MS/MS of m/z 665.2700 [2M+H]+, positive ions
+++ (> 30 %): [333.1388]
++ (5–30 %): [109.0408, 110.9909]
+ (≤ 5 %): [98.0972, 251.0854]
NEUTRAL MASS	332.1307
FORMULA	C16H20N4O2S
SMILES	Cn1cc(C(=O)NCC2CCN(C(=O)c3ccsc3)CC2)cn1
INSTRUMENT	Bruker timsTOF Pro 2
COLLISION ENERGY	20/40/60 eV combined
CCS	250.4
